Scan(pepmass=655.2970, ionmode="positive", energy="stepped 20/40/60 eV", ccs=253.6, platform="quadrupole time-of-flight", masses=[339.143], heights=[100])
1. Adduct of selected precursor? [2M+Na]+
2. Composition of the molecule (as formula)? C16H20N4O3
3. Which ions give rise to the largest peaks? 339.143 C16H20N4NaO3+
